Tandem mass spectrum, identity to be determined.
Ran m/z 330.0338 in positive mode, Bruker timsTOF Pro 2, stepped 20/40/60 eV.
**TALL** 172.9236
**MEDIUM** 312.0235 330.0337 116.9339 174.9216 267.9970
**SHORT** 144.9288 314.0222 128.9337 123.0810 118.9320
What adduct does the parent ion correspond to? [M+H]+
If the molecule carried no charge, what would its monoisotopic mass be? 329.0263
Losses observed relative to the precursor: H2O (water) to 312.0235
Composition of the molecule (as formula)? C13H16BrNO4
Substructures: carboxylic acid, amide, furan, aryl bromide
Canonical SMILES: N1(C(=O)c2occc2Br)CCCC(CC(=O)O)CC1
